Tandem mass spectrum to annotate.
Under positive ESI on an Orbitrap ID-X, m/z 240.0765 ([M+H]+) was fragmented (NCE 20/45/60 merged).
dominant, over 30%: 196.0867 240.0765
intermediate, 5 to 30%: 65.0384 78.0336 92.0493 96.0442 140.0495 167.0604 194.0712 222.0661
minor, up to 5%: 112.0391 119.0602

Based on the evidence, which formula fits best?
C13H9N3O2
Number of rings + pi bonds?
11
Identify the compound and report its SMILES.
O=C(O)c1cccnc1-n1cnc2ccccc21
Identify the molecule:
2-(1H-benzimidazol-1-yl)nicotinic acid
